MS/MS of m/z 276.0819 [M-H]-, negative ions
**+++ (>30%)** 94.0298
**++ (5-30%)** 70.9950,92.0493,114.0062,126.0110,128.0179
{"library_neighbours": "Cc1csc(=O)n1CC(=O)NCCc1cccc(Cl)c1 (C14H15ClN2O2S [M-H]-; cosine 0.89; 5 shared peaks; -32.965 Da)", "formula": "C13H15N3O2S", "fragments": "128.0179 C5H6NOS-; 92.0493 C6H6N-", "groups": "amide, pyridine, thiazole", "smiles": "c1cncc(CCNC(=O)Cn2c(C)csc2=O)c1", "name": "2-(4-methyl-2-oxo-2,3-dihydro-1,3-thiazol-3-yl)-N-[2-(pyridin-3-yl)ethyl]acetamide", "instrument": "Bruker timsTOF Pro 2", "collision_energy": "40 eV", "ccs": "159.0"}
